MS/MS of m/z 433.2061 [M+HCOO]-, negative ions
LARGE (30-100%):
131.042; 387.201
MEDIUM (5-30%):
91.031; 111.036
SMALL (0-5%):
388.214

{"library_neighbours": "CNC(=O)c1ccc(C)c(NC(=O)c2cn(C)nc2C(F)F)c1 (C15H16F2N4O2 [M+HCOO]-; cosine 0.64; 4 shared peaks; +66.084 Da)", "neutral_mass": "388.2075", "formula": "C21H26F2N4O", "neutral_losses": "CH2O2 (formic acid from the adduct) to 387.201", "groups": "amide, tertiary amine, benzene ring, pyrrolidine, pyrazole", "smiles": "Cn1cc(C(=O)NCC2CN(Cc3ccccc3)CC23CCC3)c(C(F)F)n1", "instrument": "Bruker timsTOF Pro 2", "collision_energy": "40 eV", "ccs": "209.2"}
